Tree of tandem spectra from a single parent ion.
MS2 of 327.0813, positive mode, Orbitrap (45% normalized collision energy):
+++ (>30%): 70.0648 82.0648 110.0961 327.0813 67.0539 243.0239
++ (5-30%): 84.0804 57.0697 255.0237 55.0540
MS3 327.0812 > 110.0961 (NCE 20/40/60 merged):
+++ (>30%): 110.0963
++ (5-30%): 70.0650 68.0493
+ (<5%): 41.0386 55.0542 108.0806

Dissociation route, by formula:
C13H20BrN4O+ -(C6H8BrN3O)-> C7H12N+
What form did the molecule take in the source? [M+H]+. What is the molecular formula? C13H19BrN4O. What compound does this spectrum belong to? 5-bromo-N-[1-(oxan-4-yl)pyrrolidin-3-yl]pyrimidin-2-amine. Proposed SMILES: Brc1cnc(NC2CCN(C3CCOCC3)C2)nc1.
